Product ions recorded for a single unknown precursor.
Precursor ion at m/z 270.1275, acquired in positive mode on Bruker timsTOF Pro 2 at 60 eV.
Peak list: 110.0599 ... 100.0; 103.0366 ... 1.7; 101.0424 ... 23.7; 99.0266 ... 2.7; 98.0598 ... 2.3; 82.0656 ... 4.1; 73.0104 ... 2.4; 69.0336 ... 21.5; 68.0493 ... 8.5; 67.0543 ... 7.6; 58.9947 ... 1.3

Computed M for [M+H]+: 270.1275 - 1.0073 = 269.1202
For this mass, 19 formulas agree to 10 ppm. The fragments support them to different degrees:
C12H19N3O2S +1.6 ppm, 100%
C7H14F3N7O -3.6 ppm, 85%
C17H16FNO -5.1 ppm, 84%
C14H17F2NO2 -9.3 ppm, 87%
C12H16FN3O3 +9.9 ppm, 85%
m/z 101.0424 fits C5H9S+ from C12H19N3O2S but has no sub-formula in C14H17F2NO2.
Fragment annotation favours C12H19N3O2S, with a +1.6 ppm error and RDBE of 5.
Consistent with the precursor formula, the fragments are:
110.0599 C6H8NO+, loss of C6H12N2OS
101.0424 C5H9S+, loss of C7H11N3O2
82.0656 C5H8N+, loss of C7H12N2O2S
69.0336 C4H5O+, loss of C8H15N3OS
68.0493 C4H6N+, loss of C8H14N2O2S
67.0543 C5H7+, loss of C7H13N3O2S
Assign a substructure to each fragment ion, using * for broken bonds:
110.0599 *Cc1nc(C)c(C)o1
101.0424 *CC1CCCS1
Formula C12H19N3O2S - structure Cc1nc(CNC(=O)NCC2CCCS2)oc1C.
